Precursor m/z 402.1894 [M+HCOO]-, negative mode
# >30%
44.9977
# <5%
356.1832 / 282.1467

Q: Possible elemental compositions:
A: C17H23N7O2 (-0.4 ppm), C17H31N3OS2 (+1.0 ppm), C14H32NO7P (-1.2 ppm), C22H25F2NO (+2.2 ppm); 20 CHNOPSFCl formulas within 5 ppm
Q: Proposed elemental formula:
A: C17H23N7O2
Q: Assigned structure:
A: Cc1n[nH]c(C)c1C1CCCN1c1ncnc2c1ncn2C(CO)CO
Q: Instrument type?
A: Orbitrap ID-X
Q: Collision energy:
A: NCE 20%
